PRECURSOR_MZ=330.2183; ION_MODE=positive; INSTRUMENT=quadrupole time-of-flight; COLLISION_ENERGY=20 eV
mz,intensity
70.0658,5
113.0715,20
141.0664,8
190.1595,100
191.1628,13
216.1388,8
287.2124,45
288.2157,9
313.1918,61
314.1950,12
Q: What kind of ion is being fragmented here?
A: [M+H]+
Q: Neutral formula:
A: C19H27N3O2
Q: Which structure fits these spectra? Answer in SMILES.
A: C(N)(=O)N1CCCC1C(=O)N1CCC(c2cc(C)cc(C)c2)CC1
